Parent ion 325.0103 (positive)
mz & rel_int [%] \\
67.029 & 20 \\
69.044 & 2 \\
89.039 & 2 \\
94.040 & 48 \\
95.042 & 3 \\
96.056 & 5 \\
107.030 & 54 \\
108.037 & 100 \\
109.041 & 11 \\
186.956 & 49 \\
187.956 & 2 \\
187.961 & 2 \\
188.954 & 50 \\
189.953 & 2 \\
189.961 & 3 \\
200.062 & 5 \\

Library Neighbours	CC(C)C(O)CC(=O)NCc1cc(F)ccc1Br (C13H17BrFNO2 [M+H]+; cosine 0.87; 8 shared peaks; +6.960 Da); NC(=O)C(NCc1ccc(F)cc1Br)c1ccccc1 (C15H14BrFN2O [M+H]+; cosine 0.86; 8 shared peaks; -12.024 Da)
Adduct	[M+H]+
Neutral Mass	324.0022
Formula	C12H10BrFN4O
Fragments	200.062 C11H7FN3+, 186.956 C7H5BrF+, 108.037 C7H5F+, 107.030 C7H4F+, 96.056 C4H6N3+, 94.040 C4H4N3+
Name	3-amino-N-[(5-bromo-2-fluorophenyl)methyl]pyrazine-2-carboxamide
Smiles	Nc1nccnc1C(=O)NCc1cc(Br)ccc1F
Instrument	Bruker timsTOF Pro 2
Collision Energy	60 eV
Ccs	171.2
